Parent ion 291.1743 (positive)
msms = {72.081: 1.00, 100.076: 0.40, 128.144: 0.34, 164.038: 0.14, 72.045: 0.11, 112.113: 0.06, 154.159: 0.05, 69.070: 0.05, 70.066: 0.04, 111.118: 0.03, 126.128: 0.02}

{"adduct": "[M+H]+", "formula": "C13H26N2O3S", "precursor_ion": "C13H27N2O3S+", "fragments": "128.144 C8H18N+, 100.076 C5H10NO+, 72.081 C4H10N+", "smiles": "CC1CC(C)C(C)N(S(=O)(=O)C(C)C(=O)N(C)C)C1", "instrument": "Bruker timsTOF Pro 2", "collision_energy": "40 eV", "ccs": "163.8"}
